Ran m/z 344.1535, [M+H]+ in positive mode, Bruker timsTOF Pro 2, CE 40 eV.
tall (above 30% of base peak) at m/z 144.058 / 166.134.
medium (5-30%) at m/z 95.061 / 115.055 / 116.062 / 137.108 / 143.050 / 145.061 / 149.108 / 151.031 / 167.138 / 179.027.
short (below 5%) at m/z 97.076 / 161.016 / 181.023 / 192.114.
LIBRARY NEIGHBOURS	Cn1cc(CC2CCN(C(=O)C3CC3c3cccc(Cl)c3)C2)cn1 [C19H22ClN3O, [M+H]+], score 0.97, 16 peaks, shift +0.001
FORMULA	C19H22ClN3O
SMILES	Cn1cc(CC2CCN(C(=O)C3CC3c3ccc(Cl)cc3)C2)cn1
